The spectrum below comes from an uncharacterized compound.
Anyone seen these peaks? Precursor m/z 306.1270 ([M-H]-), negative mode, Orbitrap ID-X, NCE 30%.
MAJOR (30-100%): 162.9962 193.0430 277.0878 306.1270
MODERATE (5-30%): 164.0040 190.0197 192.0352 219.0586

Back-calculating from [M-H]-, 306.1270 + 1.0073 yields a neutral mass of 307.1343 Da.
formula_candidates=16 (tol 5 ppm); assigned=C15H21N3O2S; error=-3.8 ppm; rdbe=7
Candidate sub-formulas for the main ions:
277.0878 C13H15N3O2S-, loss of C2H5
219.0586 C11H11N2OS-, loss of morpholine (C4H9NO)
193.0430 C9H9N2OS-, loss of C6H11NO
164.0040 C7H4N2OS-, loss of C8H16NO
162.9962 C7H3N2OS-, loss of C8H17NO
Fragment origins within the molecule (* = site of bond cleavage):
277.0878 *Oc1ccc2nc(SCCN3CCOCC3)[nH]c2c1
219.0586 *CCSc1nc2ccc(OCC)cc2[nH]1
193.0430 *Sc1nc2ccc(OCC)cc2[nH]1
164.0040 *Oc1ccc2nc(S*)[nH]c2c1
Assigned: Fabomotizole / C15H21N3O2S / CCOc1ccc2nc(SCCN3CCOCC3)[nH]c2c1
